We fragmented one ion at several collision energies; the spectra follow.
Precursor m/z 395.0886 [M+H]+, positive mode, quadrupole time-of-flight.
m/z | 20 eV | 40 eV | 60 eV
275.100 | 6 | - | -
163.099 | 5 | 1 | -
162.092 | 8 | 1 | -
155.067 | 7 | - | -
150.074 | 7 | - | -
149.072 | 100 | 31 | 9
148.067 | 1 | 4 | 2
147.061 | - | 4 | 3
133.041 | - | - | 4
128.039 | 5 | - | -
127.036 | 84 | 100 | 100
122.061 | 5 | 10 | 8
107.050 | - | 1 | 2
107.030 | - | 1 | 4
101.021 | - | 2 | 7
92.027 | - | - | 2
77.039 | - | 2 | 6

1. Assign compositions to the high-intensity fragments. 127.036 C7H5F2+
2. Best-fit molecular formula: C18H16F2N2O4S
3. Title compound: 5-{1-[(3,4-difluorophenyl)methanesulfonyl]ethyl}-3-(4-methoxyphenyl)-1,2,4-oxadiazole
4. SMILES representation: COc1ccc(-c2noc(C(C)S(=O)(=O)Cc3ccc(F)c(F)c3)n2)cc1
